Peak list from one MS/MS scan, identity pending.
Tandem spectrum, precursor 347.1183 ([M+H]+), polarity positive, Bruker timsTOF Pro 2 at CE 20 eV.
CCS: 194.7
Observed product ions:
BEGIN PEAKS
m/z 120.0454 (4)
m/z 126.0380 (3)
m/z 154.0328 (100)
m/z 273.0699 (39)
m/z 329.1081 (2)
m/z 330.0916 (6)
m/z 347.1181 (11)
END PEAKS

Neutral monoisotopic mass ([M+H]+): 347.1183 - 1.0073 = 346.1110 Da
89 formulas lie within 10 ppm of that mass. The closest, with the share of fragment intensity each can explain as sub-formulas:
C13H25ClF2N2S2 -1.6 ppm, 68%
C14H23N2O4PS -1.7 ppm, 70%
C16H18N4O3S +3.1 ppm, 96%
Most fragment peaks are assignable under C16H18N4O3S, so it is kept (+3.1 ppm, RDBE 10).
Assign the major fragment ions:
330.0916 C16H16N3O3S+, loss of ammonia (H3N)
273.0699 C14H13N2O2S+, loss of C2H6N2O
154.0328 C7H8NOS+, loss of C9H11N3O2
120.0454 C7H6NO+, loss of C9H13N3O2S
Cleaved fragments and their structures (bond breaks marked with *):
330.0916 *C(=O)CNC(=O)c1ccc(NC(=O)CCc2csc(C)n2)cc1
273.0699 *C(=O)c1ccc(NC(=O)CCc2csc(C)n2)cc1
154.0328 *C(=O)CCc1csc(C)n1
This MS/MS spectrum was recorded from Cc1nc(CCC(=O)Nc2ccc(C(=O)NCC(N)=O)cc2)cs1, which has the formula C16H18N4O3S.
Heads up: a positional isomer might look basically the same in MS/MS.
